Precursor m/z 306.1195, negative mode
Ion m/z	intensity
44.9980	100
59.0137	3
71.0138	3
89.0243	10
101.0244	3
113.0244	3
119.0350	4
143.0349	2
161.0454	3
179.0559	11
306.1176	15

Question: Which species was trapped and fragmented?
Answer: [M+HCOO]-
Question: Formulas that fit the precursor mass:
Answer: C7H15F4N5O (+0.1 ppm), C11H19NO6 (+0.2 ppm), C7H16ClN9 (-1.6 ppm), C12H23NOS2 (-3.1 ppm), C10H14F3N5 (+4.5 ppm); 7 CHNOPSFCl formulas within 5 ppm
Question: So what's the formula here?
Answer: C11H19NO6
Question: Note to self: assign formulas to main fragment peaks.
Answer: 179.0559 C6H11O6-, 89.0243 C3H5O3-, 44.9980 CHO2-
Question: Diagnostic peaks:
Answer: 113.0244 = hexuronic-acid or hexose ring fragment, 59.0137 = acetate or sugar cross-ring ion
Question: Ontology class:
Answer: Organooxygen compounds / Carbohydrates and carbohydrate conjugates
Question: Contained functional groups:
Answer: alcohol, nitrile, glycoside
Question: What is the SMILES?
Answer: CC(C#N)C(C)OC1OC(CO)C(O)C(O)C1O
Question: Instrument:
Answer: Orbitrap ID-X
Question: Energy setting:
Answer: 15% (normalized)
